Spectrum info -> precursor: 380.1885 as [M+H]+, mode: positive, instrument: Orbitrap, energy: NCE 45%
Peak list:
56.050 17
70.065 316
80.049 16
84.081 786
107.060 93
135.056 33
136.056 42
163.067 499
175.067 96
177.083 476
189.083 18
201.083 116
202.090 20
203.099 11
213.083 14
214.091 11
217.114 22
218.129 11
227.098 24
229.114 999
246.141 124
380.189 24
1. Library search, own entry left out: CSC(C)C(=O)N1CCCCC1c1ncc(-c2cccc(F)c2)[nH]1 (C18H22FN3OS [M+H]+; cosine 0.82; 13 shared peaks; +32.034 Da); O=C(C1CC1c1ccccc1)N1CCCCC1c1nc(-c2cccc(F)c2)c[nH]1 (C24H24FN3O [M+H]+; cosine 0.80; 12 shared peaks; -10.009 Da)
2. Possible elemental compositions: C23H26ClN3 (-0.8 ppm), C21H22FN5O (+1.0 ppm), C20H27ClFN3O (-3.8 ppm); 33 CHNOPSFCl formulas within 5 ppm
3. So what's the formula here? C21H22FN5O
4. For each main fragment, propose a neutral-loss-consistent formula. 229.114 C14H14FN2+, 163.067 C9H8FN2+, 84.081 C5H10N+
5. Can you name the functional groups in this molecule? amide; benzene ring; piperidine; imidazole; pyrimidine; aryl fluoride
6. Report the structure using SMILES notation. O=C(CCc1cncnc1)N1CCCCC1c1ncc(-c2cccc(F)c2)[nH]1
